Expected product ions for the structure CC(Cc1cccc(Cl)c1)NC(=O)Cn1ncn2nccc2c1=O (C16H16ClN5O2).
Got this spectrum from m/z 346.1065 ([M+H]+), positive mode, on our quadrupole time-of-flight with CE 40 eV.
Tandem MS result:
[149.0463,100.0%] "C6H5N4O+"
[95.0241,19.9%]
[125.0155,19.7%] "C7H6Cl+"
Collision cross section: 169.2
